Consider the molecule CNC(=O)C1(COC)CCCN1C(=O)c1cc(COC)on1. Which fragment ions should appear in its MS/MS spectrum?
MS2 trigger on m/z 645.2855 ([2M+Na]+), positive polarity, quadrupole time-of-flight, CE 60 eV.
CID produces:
334.137[1.00] (C14H21N3NaO5+) | 191.080[0.05] (C8H12N2NaO2+) | 167.082[0.61] (C8H11N2O2+) | 136.074[0.16] (C6H11NNaO+) | 136.037[0.05] (C5H7NNaO2+) | 114.092[0.15] (C6H12NO+) |
110.060[0.24] (C6H8NO+) | 82.065[0.17] (C5H8N+)
